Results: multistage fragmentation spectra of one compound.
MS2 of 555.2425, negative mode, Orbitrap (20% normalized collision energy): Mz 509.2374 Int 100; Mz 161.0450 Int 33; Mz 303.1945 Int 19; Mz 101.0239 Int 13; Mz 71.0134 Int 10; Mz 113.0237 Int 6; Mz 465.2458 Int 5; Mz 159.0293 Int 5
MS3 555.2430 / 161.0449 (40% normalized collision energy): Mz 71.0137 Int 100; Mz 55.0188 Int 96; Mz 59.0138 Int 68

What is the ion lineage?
C27H39O12-, minus C21H30O7 gives C6H9O5-
Question: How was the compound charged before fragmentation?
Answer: [M+HCOO]-
Question: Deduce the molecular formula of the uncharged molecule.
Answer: C26H38O10
Question: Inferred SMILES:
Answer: C=C1CCC2C(C)(CO)C(OC3OC(CO)C(O)C(O)C3O)CCC2(C)C1C(=O)CC1=CCOC1=O
